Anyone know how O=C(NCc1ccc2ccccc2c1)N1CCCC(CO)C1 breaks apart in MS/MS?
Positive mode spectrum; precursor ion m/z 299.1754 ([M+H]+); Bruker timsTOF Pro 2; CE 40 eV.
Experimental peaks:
70.065 30
81.070 34
88.039 39
98.097 253
115.055 61
116.107 427
141.070 1000
142.087 33
CCS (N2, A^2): 172.8
